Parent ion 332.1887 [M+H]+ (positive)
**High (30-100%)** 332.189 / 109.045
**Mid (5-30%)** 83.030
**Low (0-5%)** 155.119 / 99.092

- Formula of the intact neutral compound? C17H22FN5O
- Determine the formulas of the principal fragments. 109.045 C7H6F+
- Any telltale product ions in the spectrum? 109.045 = fluorobenzyl
- double_bond_equivalents: 9
- Name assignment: 1-{4-[(4-fluorophenyl)methyl]-1,4-diazepan-1-yl}-2-(1H-1,2,4-triazol-1-yl)propan-1-one
- Tentative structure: CC(C(=O)N1CCCN(Cc2ccc(F)cc2)CC1)n1cncn1
- Which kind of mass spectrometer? Bruker timsTOF Pro 2
- Collision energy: stepped 20/40/60 eV
- CCS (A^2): 173.8
